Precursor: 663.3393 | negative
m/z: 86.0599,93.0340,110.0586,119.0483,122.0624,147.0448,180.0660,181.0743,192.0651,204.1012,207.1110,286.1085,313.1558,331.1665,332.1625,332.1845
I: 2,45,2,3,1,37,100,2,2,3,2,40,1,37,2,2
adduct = [2M-H]-
formula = C18H24N2O4
fragments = 331.1665 C18H23N2O4-, 286.1085 C16H16NO4-, 180.0660 C9H10NO3-, 147.0448 C9H7O2-, 93.0340 C6H5O-
rdbe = 8
smiles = CN(C)C(=O)C1CC2OCCC2N1C(=O)CCc1ccccc1O
instrument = Bruker timsTOF Pro 2
collision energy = 60 eV
ccs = 254.1
